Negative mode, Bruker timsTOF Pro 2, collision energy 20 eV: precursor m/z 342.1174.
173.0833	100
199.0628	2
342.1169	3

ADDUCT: [M-H]-
FORMULA: C17H15F2N5O
FRAGMENTS: 173.0833 C9H9N4-
SMILES: O=C(NCc1nc(-c2ccccc2)n[nH]1)NCc1cc(F)ccc1F
